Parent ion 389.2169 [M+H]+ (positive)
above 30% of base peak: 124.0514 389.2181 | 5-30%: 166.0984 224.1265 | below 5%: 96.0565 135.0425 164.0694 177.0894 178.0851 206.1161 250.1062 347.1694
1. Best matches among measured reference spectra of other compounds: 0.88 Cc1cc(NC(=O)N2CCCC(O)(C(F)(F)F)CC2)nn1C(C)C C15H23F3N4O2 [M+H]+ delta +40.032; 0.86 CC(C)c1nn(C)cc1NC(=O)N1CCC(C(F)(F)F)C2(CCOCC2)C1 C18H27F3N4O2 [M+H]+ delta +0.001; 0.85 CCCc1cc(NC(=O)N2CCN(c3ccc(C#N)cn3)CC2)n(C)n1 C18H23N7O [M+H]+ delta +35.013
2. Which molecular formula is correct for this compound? C18H27F3N4O2
3. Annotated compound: N-[5-methyl-1-(propan-2-yl)-1H-pyrazol-3-yl]-5-(trifluoromethyl)-9-oxa-2-azaspiro[5.5]undecane-2-carboxamide
4. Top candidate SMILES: Cc1cc(NC(=O)N2CCC(C(F)(F)F)C3(CCOCC3)C2)nn1C(C)C
5. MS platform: Bruker timsTOF Pro 2
6. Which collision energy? stepped 20/40/60 eV
7. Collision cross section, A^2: 190.1
